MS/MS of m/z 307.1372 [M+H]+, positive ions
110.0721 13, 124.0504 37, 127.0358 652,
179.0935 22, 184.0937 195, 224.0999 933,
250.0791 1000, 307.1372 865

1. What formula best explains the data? C15H16F2N4O
2. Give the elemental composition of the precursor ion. C15H17F2N4O+
3. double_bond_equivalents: 9
4. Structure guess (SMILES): Cc1cnn(Cc2cc(F)ccc2F)c1NC(=O)NC1CC1
5. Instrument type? Bruker timsTOF Pro 2
6. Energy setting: 20 eV
7. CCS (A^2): 167.8
